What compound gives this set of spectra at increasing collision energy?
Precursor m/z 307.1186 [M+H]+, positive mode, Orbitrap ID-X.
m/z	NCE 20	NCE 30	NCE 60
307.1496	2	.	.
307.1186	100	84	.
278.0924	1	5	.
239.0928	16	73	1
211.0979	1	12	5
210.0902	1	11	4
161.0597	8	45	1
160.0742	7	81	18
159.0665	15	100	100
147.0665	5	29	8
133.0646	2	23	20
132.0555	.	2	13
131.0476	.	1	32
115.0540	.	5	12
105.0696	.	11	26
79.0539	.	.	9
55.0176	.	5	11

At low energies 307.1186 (C17H15N4O2+) dominates the spectrum; 159.0665 (C8H7N4+) does so at high energies.
formula: C17H14N4O2
smiles: c1coc(C(CNc2ncnc3cnccc23)c2ccco2)c1
